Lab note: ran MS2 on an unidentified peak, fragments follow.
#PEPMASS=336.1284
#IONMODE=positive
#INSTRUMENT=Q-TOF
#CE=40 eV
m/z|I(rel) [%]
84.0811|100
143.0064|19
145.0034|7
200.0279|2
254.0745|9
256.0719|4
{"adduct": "[M+H]+", "formula": "C17H19ClFN3O", "groups": "amide, benzene ring, piperidine, pyrazole, aryl fluoride, aryl chloride", "smiles": "Cc1cnn(C2CCCN(C(=O)Cc3c(F)cccc3Cl)C2)c1"}
